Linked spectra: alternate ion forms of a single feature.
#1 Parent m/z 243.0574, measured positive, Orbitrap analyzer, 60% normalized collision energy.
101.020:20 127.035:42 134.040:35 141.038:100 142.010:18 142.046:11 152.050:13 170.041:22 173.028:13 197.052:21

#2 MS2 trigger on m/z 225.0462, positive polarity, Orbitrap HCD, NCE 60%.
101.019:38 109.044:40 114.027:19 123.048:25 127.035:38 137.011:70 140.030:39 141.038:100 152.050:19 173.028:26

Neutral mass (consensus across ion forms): 242.0501 from 243.0574 as [M+H]+; 242.0495 from 225.0462 as [M+H-H2O]+
Formula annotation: C10H8F2N2O3
Main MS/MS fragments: from the [M+H]+ precursor, 197.052 C9H7F2N2O+; 170.041 C8H6F2NO+; 142.010 C6H2F2NO+; 141.038 C7H5F2N+; 134.040 C8H5FN+
Structure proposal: O=C(O)c1cc(N2CCNC2=O)c(F)cc1F
